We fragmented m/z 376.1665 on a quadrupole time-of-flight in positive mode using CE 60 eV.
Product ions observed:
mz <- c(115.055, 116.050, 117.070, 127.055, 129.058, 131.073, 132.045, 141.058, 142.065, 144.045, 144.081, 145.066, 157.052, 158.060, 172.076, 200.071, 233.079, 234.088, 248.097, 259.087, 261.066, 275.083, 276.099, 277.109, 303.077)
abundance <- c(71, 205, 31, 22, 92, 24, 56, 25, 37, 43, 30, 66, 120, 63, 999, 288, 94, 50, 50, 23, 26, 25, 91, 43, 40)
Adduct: [M+H]+
Neutral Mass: 375.1583
Precursor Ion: C22H22N3O3+
Fragments: 200.071 C12H10NO2+; 172.076 C11H10NO+; 157.052 C10H7NO+; 129.058 C9H7N+; 116.050 C8H6N+
Formula: C22H21N3O3
Rdbe: 14
Groups: amide; methoxy; benzene ring; pyridine
Smiles: c1(C(=O)NC2CC2)cccc(NC(=O)c2cc3cc(OC)ccc3nc2C)c1
